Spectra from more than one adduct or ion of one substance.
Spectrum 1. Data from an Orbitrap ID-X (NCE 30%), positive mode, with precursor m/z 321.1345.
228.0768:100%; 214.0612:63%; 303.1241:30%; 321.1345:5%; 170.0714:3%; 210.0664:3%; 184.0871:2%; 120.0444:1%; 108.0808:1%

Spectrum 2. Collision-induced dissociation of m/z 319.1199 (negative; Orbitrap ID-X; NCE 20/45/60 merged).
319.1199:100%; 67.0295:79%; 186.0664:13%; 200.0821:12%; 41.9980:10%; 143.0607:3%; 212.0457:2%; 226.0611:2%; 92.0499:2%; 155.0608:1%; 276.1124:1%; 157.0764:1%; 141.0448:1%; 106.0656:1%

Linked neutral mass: 320.1272 from 321.1345 as [M+H]+; 320.1272 from 319.1199 as [M-H]-
Formula	C18H16N4O2
Fragments	from the [M+H]+ precursor, 303.1241 C18H15N4O+, 228.0768 C12H10N3O2+, 214.0612 C11H8N3O2+, 210.0664 C12H8N3O+, 170.0714 C10H8N3+
Smiles	Cc1ccc(NC(=O)c2[nH]cnc2C(=O)Nc2ccccc2)cc1
